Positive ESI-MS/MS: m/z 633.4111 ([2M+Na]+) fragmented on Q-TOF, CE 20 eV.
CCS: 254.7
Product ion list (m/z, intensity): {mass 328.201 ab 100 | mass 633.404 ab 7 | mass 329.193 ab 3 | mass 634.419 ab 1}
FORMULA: C17H27N3O2
